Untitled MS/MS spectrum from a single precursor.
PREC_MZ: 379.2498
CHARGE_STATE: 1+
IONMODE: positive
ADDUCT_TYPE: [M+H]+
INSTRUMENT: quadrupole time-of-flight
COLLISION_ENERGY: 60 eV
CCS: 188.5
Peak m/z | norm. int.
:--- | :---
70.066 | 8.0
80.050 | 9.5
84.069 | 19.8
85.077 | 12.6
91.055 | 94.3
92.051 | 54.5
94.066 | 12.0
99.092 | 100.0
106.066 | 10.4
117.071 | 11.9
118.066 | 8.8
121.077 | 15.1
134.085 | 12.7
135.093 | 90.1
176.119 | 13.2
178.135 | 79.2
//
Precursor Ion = C23H31N4O+
Fragments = 178.135 C10H16N3+, 135.093 C8H11N2+, 99.092 C5H11N2+, 92.051 C6H6N+, 91.055 C7H7+
Formula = C23H30N4O
Rdbe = 11
Smiles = O=C(NC(CC1CCC1)c1ccccc1)N1CCN(Cc2ccccn2)CC1
